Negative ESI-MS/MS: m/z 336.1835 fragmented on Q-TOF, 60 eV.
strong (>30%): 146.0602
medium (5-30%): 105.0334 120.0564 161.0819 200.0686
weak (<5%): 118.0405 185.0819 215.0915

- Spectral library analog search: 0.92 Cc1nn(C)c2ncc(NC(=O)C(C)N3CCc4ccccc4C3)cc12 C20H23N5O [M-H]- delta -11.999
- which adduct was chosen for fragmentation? [M-H]-
- Uncharged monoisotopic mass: 337.1903
- Identify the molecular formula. C19H23N5O
- Key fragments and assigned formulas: 200.0686 C10H8N4O-, 161.0819 C8H9N4-
- DBE: 11
- Structure, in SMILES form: Cc1nn(C)c2ncc(NC(=O)C(C)N(C)Cc3ccccc3)cc12
- What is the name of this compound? 2-[benzyl(methyl)amino]-N-{1,3-dimethyl-1H-pyrazolo[3,4-b]pyridin-5-yl}propanamide
